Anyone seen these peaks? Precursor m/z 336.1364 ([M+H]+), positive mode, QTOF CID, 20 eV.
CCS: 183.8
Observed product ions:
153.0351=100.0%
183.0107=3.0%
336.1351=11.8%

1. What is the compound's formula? C16H18FN3O4
2. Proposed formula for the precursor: C16H19FN3O4+
3. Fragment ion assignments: 153.0351 C8H6FO2+
4. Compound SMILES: COc1ccc(C(=O)NCc2nnc(C3CCCOC3)o2)cc1F
